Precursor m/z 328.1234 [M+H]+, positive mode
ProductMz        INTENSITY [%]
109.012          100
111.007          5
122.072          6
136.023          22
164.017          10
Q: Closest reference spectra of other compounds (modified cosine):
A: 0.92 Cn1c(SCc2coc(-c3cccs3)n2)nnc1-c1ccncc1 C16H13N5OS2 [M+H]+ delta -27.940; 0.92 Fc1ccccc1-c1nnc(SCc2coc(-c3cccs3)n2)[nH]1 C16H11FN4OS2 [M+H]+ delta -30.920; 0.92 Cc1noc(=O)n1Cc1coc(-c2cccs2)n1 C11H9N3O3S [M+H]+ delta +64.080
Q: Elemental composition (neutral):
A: C16H17N5OS
Q: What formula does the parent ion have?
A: C16H18N5OS+
Q: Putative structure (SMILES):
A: c1csc(-c2nc(CN3CCN(c4cnccn4)CC3)co2)c1
Q: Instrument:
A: Bruker timsTOF Pro 2
Q: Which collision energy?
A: 40 eV
Q: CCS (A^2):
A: 179.7
